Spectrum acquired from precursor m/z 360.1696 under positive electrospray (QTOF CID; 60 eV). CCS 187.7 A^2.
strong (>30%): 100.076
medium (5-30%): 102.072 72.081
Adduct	[M+Na]+
Candidate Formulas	C17H24FN3O3 (+0.6 ppm), C14H25F2N3O4 (-2.8 ppm), C13H28FN5S2 (+10.0 ppm); 28 CHNOPSFCl formulas within 10 ppm
Formula	C17H24FN3O3
Precursor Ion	C17H24FN3NaO3+
Smiles	O=C(C1CC(F)CN1Cc1noc2c1CCCC2)N1CCOCC1
